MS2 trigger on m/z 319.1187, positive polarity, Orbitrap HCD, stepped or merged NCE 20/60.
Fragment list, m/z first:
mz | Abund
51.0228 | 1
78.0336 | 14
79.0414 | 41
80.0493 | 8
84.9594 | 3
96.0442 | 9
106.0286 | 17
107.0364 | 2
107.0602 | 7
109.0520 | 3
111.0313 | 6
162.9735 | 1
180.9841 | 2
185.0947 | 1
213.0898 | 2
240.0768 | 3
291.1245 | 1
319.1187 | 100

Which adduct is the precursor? [M+H]+. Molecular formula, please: C18H14N4O2. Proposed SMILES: O=C(Nc1ccccc1NC(=O)c1ccncc1)c1ccncc1. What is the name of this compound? N,N'-(1,2-Phenylene)diisonicotinamide.
